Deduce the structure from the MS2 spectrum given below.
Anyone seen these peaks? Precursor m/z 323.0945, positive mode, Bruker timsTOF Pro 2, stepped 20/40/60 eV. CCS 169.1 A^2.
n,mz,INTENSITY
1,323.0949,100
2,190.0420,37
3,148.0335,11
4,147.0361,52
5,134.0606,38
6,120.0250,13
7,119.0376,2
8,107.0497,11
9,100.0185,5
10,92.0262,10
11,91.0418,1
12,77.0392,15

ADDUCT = [M+H]+
NEUTRAL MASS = 322.0866
PRECURSOR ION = C17H12FN4O2+
FRAGMENTS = 107.0497 C7H7O+
FORMULA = C17H11FN4O2
RDBE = 14
GROUPS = methoxy, benzene ring, pyrimidine, aryl fluoride
SMILES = COc1ccc(-c2nn3cnc4cc(F)ccc4c3nc2=O)cc1
